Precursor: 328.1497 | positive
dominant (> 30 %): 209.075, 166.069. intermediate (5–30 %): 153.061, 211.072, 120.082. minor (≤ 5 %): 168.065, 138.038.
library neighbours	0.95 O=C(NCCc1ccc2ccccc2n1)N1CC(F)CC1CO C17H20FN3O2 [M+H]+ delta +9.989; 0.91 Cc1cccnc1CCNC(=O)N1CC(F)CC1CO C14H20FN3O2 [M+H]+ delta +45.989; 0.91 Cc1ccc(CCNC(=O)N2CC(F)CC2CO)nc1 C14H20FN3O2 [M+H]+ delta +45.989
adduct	[M+H]+
candidate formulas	C15H22FN3O2S (+2.3 ppm), C11H22FN3O7 (-5.4 ppm), C10H25N5O3S2 (+7.8 ppm); 40 CHNOPSFCl formulas within 10 ppm
formula	C15H22FN3O2S
fragments	153.061 C8H11NS+, 138.038 C7H8NS+, 120.082 C5H11FNO+
smiles	O=C(NCCc1nc2c(s1)CCCC2)N1CCC(F)(CO)C1
name	3-fluoro-3-(hydroxymethyl)-N-[2-(4,5,6,7-tetrahydro-1,3-benzothiazol-2-yl)ethyl]pyrrolidine-1-carboxamide
instrument	Bruker timsTOF Pro 2
collision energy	40 eV
ccs	179.7
